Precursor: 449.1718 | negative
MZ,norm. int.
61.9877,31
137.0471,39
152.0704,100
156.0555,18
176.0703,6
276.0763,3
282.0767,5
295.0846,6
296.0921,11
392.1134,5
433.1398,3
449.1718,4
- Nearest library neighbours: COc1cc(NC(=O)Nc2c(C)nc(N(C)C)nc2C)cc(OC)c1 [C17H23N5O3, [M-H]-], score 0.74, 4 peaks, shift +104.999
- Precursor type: [M-H]-
- MolecularFormula: C26H22N6O2
- Compute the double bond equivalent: 19
- Anyone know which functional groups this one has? methoxy; benzene ring; imidazole
- Assigned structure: COc1cc(OC)cc(-n2c(N)c(-c3nc4ccccc4n3C)c3nc4ccccc4nc32)c1
- Instrument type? Orbitrap ID-X
- CE: 45% (normalized)
